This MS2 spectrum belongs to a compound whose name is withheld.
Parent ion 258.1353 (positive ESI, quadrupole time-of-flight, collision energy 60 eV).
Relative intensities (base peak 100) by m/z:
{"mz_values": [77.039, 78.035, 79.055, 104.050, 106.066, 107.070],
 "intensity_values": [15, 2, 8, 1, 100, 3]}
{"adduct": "[M+H]+", "neutral_mass": "257.1277", "fragments": "106.066 C7H8N+, 79.055 C6H7+, 77.039 C6H5+", "diagnostic_ions": "77.039 = phenyl", "formula": "C13H15N5O", "smiles": "O=C(Nc1ccc(Cc2nnn[nH]2)cc1)C1CCC1"}
